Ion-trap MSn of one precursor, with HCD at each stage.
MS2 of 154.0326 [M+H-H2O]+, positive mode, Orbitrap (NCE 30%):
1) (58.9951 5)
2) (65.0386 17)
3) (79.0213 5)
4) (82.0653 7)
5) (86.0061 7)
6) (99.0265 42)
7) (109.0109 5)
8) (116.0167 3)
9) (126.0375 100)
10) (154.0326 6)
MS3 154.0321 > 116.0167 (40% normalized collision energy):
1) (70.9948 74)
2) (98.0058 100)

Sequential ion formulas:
C7H8NOS+ -(C3H2)-> C4H6NOS+
{"formula": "C7H9NO2S", "smiles": "CC(C)c1scnc1C(=O)O"}
